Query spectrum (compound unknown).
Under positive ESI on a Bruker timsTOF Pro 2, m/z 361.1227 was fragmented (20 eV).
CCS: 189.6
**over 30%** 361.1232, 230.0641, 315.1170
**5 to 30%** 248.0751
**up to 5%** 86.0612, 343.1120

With [M+H]+ as the ion type, we get M = 361.1227 - 1.0073 = 360.1154.
Accurate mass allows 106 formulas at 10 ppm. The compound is C18H20N2O4S (+2.9 ppm, 10 rings plus double bonds).
Subformula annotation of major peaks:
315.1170 C17H19N2O2S+, loss of formic acid (or H2O + CO) (CH2O2)
230.0641 C13H12NOS+, loss of C5H9NO3
86.0612 C4H8NO+, loss of C14H13NO3S
The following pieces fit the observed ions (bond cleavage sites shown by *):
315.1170 *C1COCCN1C(=O)c1csc(-c2ccc(C(C)C)cc2)n1
230.0641 *C(=O)c1csc(-c2ccc(C(C)C)cc2)n1
86.0612 *C1COCCN1*
Here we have 4-{2-[4-(propan-2-yl)phenyl]-1,3-thiazole-4-carbonyl}morpholine-3-carboxylic acid, C18H20N2O4S, whose SMILES is CC(C)c1ccc(-c2nc(C(=O)N3CCOCC3C(=O)O)cs2)cc1.
